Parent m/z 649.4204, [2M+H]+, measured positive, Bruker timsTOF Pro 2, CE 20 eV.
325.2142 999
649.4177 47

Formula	C18H24N6
